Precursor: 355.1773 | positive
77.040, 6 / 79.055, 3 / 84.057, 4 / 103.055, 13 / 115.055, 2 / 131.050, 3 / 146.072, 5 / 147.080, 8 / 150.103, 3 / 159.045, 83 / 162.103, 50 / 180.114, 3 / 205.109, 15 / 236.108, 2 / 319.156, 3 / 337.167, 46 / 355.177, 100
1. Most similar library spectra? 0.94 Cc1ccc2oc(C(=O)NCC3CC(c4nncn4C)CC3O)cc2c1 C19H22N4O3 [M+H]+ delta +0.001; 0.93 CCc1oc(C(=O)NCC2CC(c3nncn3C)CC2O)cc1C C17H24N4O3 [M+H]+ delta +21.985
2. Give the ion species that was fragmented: [M+H]+
3. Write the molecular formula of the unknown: C19H22N4O3
4. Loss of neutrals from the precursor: H2O (water) to 337.167
5. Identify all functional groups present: amide, alcohol, benzene ring, furan
6. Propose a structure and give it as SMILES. Cc1c(C(=O)NCC2CC(c3nncn3C)CC2O)oc2ccccc12
7. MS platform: Bruker timsTOF Pro 2
8. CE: 20/40/60 eV combined
9. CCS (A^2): 187.3
